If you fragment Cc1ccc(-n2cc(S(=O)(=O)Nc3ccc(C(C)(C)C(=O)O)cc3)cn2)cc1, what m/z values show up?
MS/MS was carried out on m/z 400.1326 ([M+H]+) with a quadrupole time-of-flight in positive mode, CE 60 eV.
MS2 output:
            peak_mz  relative abundance                 ion
-----------------------------------------------------------
             91.054                62.2               C7H7+
            118.065               100.0              C8H8N+
            128.062                86.2              C10H8+
            129.069                61.6              C10H9+
            130.066                56.2              C9H8N+
            134.097                70.1             C9H12N+
            157.076                82.7            C10H9N2+
            158.084                96.0           C10H10N2+
